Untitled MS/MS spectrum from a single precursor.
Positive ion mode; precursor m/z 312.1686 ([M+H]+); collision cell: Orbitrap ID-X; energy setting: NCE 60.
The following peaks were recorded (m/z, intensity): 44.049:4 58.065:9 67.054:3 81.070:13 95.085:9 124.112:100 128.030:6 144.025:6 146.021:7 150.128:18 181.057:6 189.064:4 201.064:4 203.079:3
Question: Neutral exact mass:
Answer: 311.1609
Question: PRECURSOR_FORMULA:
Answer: C16H21F3N3+
Question: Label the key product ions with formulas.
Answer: 181.057 C9H7F2N2+; 150.128 C10H16N+; 146.021 C6H3F3N+; 128.030 C6H4F2N+; 124.112 C8H14N+; 95.085 C7H11+; 81.070 C6H9+; 58.065 C3H8N+
Question: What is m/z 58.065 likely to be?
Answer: C3H8N+
Question: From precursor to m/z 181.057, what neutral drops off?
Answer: C7H14FN
Question: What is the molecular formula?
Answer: C16H20F3N3
Question: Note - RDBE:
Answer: 7
Question: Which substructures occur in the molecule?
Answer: tertiary amine, aniline nitrogen, pyridine, pyrrolidine, trifluoromethyl
Question: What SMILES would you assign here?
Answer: C12CCCC1CN(C1CN(c3ncccc3C(F)(F)F)C1)C2
